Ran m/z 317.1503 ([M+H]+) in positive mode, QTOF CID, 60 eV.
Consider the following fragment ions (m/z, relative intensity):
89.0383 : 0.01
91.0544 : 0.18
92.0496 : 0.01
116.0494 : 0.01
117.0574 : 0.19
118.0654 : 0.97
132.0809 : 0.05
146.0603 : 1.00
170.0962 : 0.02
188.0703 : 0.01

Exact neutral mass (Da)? 316.1423. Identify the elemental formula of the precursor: C17H21N2O4+. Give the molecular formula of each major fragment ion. 146.0603 C9H8NO+, 132.0809 C9H10N+, 118.0654 C8H8N+, 117.0574 C8H7N+, 91.0544 C7H7+. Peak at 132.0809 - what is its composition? C9H10N+. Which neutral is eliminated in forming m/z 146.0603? C8H13NO3. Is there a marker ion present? 91.0544 = benzyl/tropylium. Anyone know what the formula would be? C17H20N2O4. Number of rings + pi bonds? 9. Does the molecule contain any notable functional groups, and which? ester, amide, methoxy, benzene ring, pyrrolidine. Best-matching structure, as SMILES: COC(=O)C1CCCN1C(=O)c1ccc2c(c1)CCN2C(C)=O.
